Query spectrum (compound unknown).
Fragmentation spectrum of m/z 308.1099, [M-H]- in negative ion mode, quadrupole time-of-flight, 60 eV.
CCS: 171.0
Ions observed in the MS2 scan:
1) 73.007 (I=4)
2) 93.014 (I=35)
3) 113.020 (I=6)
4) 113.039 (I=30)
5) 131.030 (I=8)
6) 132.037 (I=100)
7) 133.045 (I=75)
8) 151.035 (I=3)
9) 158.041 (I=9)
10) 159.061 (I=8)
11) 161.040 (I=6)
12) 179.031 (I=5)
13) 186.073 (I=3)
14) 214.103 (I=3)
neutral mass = 309.1176
precursor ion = C16H16F2NO3-
fragments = 158.041 C10H5FN-, 133.045 C9H6F-, 132.037 C9H5F-, 113.039 C9H5-, 93.014 C6H2F-
formula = C16H17F2NO3
rdbe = 8
groups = carboxylic acid, amide, benzene ring, piperidine, aryl fluoride
smiles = O=C(O)C1CCCCN1C(=O)C1CC1c1ccc(F)cc1F
name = (2R)-1-[2-(2,4-difluorophenyl)cyclopropanecarbonyl]piperidine-2-carboxylic acid
